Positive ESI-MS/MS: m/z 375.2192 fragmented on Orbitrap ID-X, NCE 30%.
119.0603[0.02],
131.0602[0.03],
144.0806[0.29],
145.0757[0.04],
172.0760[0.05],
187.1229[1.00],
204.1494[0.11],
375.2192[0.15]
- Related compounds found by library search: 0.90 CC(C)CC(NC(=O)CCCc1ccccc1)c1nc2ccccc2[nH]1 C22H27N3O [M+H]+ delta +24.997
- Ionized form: [M+H]+
- What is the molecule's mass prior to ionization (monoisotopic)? 374.2107
- Formula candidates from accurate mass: C16H32F2O7 (+0.8 ppm), C14H33Cl2FN6 (-2.3 ppm), C23H26N4O (+3.4 ppm), C10H28F2N10OS (-4.6 ppm), C19H32ClFN2O2 (-4.6 ppm); 26 CHNOPSFCl formulas within 5 ppm
- Provide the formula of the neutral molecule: C23H26N4O
- Can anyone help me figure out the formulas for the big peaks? 204.1494 C12H18N3+; 187.1229 C12H15N2+; 172.0760 C11H10NO+; 145.0757 C9H9N2+; 144.0806 C10H10N+; 131.0602 C8H7N2+
- Class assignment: Indoles and derivatives
- Can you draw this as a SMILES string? CC(C)CC(NC(=O)Cc1cn(C)c2ccccc12)c1nc2ccccc2[nH]1
